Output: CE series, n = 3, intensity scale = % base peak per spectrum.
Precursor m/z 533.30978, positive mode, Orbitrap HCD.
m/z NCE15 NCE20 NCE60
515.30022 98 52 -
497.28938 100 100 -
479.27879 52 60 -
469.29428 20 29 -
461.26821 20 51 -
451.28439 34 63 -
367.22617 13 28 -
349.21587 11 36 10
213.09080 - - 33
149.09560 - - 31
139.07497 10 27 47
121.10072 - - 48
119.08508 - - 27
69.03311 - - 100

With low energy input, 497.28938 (C30H41O6+) is the prominent product ion; with high energy input, 69.03311 (C4H5O+) is.
1. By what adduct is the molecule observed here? [M+H]+
2. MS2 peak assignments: 515.30022 C30H43O7+; 497.28938 C30H41O6+; 479.27879 C30H39O5+; 469.29428 C29H41O5+; 461.26821 C30H37O4+; 451.28439 C29H39O4+; 367.22617 C24H31O3+; 349.21587 C24H29O2+
3. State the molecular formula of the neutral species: C30H44O8
4. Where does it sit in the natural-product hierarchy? Terpenoids / Triterpenoids
5. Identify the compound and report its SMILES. CC12C(O)C(=O)C3=C(C(O)CC4C3(C)CCC(O)C4(C)C)C1(C)C(=O)CC2C(C)CC(=O)CC(C)C(=O)O
6. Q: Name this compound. Ganoderic Acid G
